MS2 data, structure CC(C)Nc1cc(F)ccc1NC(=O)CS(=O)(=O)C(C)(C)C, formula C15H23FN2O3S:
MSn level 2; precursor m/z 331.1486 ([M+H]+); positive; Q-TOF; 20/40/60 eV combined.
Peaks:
# m/e;I %;ion
83.029;6;
110.041;29;C6H5FN+
127.067;100;C6H8FN2+
151.067;21;C8H8FN2+
169.078;37;C8H10FN2O+
211.125;23;C11H16FN2O+
289.102;11;C12H18FN2O3S+
331.149;26;C15H24FN2O3S+
CCS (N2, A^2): 174.1
